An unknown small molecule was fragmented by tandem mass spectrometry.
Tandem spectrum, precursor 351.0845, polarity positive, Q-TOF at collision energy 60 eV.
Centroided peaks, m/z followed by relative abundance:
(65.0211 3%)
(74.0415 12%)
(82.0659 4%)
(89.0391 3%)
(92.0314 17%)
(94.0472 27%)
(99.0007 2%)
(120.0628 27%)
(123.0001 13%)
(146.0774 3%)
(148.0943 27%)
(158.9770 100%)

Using [M+H]+, the arithmetic 351.0845 - 1.0073 gives 350.0772 Da for M.
123 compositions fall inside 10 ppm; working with C15H18Cl2F2N2O (+2.3 ppm; RDBE 6).
Product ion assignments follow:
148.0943 C7H12F2N+, loss of C8H7Cl2NO
123.0001 C7H4Cl+, loss of C8H15ClF2N2O
120.0628 C5H8F2N+, loss of C10H11Cl2NO
94.0472 C3H6F2N+, loss of C12H13Cl2NO
92.0314 C3H4F2N+, loss of C12H15Cl2NO
82.0659 C5H8N+, loss of C10H11Cl2F2NO
74.0415 C3H5FN+, loss of C12H14Cl2FNO
Possible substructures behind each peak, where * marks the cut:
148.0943 *C1CCN(CC(F)F)CC1
82.0659 *C1CCN(*)CC1
Pretty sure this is 2-(3,4-dichlorophenyl)-N-[1-(2,2-difluoroethyl)piperidin-4-yl]acetamide, C15H18Cl2F2N2O, SMILES O=C(Cc1ccc(Cl)c(Cl)c1)NC1CCN(CC(F)F)CC1.
